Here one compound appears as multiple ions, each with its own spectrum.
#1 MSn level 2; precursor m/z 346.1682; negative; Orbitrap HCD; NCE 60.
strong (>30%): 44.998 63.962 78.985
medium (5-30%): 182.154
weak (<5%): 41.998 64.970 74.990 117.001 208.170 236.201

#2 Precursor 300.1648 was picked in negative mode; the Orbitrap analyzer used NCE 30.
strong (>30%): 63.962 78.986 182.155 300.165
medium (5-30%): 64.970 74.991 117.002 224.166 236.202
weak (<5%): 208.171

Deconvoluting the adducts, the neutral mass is 301.1700 from 346.1682 as [M+HCOO]-, 301.1721 from 300.1648 as [M-H]-.
Formula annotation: C15H27NO3S
Product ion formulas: from the [M+HCOO]- precursor, 182.154 C11H20NO-; 78.985 CH3O2S-; 63.962 O2S-
Connectivity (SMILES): C1(NC(=O)C2CCC(CCCC)CC2)CCS(=O)(=O)C1
